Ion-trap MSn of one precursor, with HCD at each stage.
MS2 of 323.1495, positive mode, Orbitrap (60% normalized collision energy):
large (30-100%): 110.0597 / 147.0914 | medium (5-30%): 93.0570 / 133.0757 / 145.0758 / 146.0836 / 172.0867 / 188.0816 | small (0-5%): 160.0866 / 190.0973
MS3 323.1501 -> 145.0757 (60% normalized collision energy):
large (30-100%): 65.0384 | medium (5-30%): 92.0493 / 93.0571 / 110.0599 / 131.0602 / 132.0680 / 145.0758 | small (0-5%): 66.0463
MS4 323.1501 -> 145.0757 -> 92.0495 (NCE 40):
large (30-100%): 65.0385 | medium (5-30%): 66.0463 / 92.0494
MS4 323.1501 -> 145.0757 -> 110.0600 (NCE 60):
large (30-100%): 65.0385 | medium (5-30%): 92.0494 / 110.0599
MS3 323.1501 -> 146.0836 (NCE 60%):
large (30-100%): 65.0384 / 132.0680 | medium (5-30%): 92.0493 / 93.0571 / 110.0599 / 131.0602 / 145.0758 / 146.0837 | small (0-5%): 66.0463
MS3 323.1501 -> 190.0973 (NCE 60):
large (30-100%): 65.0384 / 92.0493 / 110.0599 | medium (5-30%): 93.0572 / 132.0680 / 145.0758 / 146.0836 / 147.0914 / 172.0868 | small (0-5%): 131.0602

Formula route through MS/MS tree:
C18H19N4O2+ -(C9H10N2O2)-> C9H9N2+ -(C3H3N)-> C6H6N+
C18H19N4O2+ -(C9H9N2O2)-> C9H10N2+
C18H19N4O2+ -(C8H7NO)-> C10H12N3O+
What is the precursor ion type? [M+H]+. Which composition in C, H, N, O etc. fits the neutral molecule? C18H18N4O2. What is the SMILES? COc1ccccc1C=NNC(=O)c1c(C)nc2ccc(C)cn12.
